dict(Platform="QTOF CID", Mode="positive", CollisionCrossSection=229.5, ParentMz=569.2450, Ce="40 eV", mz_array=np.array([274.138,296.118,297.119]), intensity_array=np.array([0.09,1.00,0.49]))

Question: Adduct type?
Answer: [2M+Na]+
Question: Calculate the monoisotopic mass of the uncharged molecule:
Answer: 273.1277
Question: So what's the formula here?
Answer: C15H16FN3O
Question: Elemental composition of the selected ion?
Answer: C30H32F2N6NaO2+
Question: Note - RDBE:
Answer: 9
Question: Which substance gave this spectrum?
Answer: N-[2-(4-fluorophenyl)-2-methylcyclopropyl]-2-(1H-pyrazol-5-yl)acetamide
Question: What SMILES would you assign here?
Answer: CC1(c2ccc(F)cc2)CC1NC(=O)Cc1ccn[nH]1
